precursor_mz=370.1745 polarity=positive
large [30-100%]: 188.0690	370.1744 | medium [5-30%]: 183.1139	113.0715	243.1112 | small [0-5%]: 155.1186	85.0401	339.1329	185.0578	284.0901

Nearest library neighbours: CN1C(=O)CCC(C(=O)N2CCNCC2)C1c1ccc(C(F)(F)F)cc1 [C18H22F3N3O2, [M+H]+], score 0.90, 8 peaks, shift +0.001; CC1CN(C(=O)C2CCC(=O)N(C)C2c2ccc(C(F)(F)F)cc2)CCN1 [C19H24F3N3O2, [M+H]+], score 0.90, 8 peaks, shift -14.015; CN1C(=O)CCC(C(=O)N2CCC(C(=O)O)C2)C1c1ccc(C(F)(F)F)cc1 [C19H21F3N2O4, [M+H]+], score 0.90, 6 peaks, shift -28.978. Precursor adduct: [M+H]+. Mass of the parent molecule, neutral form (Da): 369.1664. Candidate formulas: C18H22F3N3O2 (+2.2 ppm), C18H25F2N3OS (-3.8 ppm), C13H20F5N7 (-7.6 ppm), C18H28NO5P (-8.9 ppm); 66 CHNOPSFCl formulas within 10 ppm. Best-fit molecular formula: C18H22F3N3O2. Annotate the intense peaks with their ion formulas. 188.0690 C9H9F3N+; 183.1139 C9H15N2O2+; 113.0715 C5H9N2O+. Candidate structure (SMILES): CN1C(=O)CCC(C(=O)N2CCC(N)C2)C1c1ccc(C(F)(F)F)cc1. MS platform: Bruker timsTOF Pro 2. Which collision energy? 20/40/60 eV combined. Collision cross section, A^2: 189.0.
